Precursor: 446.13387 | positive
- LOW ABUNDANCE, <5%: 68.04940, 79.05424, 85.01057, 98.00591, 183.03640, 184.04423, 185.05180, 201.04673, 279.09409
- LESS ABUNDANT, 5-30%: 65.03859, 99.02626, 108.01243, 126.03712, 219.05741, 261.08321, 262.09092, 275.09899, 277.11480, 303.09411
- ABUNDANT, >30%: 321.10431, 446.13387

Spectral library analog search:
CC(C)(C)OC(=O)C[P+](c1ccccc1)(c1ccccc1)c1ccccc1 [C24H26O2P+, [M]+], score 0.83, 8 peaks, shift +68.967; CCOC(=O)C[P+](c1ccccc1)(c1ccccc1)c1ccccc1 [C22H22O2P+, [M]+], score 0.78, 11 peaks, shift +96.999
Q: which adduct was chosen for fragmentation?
[M]+
Elemental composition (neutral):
C26H25NO2PS+
Composition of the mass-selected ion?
C26H25NO2PS+
Translate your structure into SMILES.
Cc1ncsc1CCOC(=O)C[P+](c1ccccc1)(c1ccccc1)c1ccccc1
MS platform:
Orbitrap ID-X
Collision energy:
stepped or merged NCE 20/45/60
